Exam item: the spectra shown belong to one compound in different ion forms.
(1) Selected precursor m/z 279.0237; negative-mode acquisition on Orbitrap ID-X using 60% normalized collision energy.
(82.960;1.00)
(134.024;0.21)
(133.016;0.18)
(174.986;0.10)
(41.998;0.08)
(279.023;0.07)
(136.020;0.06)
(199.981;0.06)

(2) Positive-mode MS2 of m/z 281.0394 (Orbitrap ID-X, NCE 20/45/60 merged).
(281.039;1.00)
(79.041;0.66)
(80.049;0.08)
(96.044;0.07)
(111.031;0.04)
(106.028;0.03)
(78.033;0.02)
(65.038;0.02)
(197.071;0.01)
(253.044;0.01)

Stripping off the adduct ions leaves 280.0310 from 279.0237 as [M-H]-, 280.0321 from 281.0394 as [M+H]+.
Q: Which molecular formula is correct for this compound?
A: C12H9FN2O3S
Q: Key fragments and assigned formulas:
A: from the [M-H]- precursor, 82.960 FO2S-; 41.998 CNO-
Q: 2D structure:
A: O=C(Nc1ccc(S(=O)(=O)F)cc1)c1ccncc1
